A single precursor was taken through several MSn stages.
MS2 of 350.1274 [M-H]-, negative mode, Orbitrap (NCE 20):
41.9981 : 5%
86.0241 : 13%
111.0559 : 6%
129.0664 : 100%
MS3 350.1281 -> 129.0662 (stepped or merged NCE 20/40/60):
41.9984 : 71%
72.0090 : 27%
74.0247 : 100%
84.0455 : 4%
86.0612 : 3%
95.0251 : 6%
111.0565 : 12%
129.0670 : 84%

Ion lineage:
C17H21ClN3O3- -(C12H12ClNO)-> C5H9N2O2-
formula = C17H22ClN3O3
smiles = NC(=O)C1CN(C(=O)NCC2(c3ccc(Cl)cc3)CCC2)CCO1
